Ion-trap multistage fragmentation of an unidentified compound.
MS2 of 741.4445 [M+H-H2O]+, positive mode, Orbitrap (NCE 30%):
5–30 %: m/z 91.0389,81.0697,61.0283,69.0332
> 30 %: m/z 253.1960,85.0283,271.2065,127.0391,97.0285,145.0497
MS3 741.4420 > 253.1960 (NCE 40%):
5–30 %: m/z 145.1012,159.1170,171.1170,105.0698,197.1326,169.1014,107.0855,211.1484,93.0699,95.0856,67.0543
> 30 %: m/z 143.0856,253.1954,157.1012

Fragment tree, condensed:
C39H65O13+ -(C20H40O13)-> C19H25+
Question: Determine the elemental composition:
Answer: C39H66O14
Question: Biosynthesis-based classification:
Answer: Terpenoids > Steroids
Question: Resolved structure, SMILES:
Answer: CC(C)CCC1(O)OC2C(O)C3C4CCC5CC(OC6OC(CO)C(O)C(O)C6OC6OC(CO)C(O)C(O)C6O)CCC5(C)C4CCC3(C)C2C1C
Question: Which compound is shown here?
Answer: Anemarrhenasaponin I
Question: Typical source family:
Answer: Asparagaceae
